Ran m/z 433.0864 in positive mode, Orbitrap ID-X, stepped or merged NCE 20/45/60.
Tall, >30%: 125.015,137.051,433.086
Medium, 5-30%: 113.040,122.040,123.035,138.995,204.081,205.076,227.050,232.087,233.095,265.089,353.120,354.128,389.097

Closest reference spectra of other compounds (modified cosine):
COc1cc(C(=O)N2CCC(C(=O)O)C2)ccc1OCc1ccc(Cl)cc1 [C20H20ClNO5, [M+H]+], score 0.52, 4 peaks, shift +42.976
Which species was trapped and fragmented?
[M+H]+
Which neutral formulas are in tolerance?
C23H14ClFN4O2 (+0.4 ppm), C13H22F5O6PS (-0.8 ppm), C13H12ClF3N10O2 (+1.4 ppm), C15H21ClN6O3S2 (-3.2 ppm), C19H20F3O4PS (+4.4 ppm); 163 CHNOPSFCl formulas within 5 ppm
Formula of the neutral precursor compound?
C23H14ClFN4O2
For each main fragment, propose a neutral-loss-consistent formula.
389.097 C22H15ClFN4+; 353.120 C22H14FN4+; 125.015 C7H6Cl+
Rings/DBs:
18
In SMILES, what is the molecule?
O=C(Cn1c(=O)n2nc(-c3cccc(F)c3)nc2c2ccccc21)c1cccc(Cl)c1
